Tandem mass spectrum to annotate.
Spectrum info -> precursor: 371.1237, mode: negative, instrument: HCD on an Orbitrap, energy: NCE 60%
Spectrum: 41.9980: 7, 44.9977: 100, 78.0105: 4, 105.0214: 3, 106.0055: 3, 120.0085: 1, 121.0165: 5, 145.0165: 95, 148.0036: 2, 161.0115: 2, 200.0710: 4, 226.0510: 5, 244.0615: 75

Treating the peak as [M+HCOO]- leaves a neutral of 371.1237 - 44.9982 = 326.1255 Da.
formula_candidates=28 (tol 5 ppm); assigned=C18H18N2O4; error=-3.6 ppm; rdbe=11
Subformula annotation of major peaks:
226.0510 C13H8NO3-, loss of C6H11NO3
200.0710 C12H10NO2-, loss of C7H9NO4
145.0165 C8H3NO2-, loss of C11H16NO4
121.0165 C6H3NO2-, loss of C13H16NO4
41.9980 CNO-, loss of C18H19NO5; cyanate
Bond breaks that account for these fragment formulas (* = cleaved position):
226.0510 *c1ccc2c(c1)C(=O)N(Cc1ccco1)C2=O
145.0165 *c1ccc2c(c1)C(=O)N(*)C2=O
In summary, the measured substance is CC(C)CNC(=O)c1ccc2c(c1)C(=O)N(Cc1ccco1)C2=O, of composition C18H18N2O4.
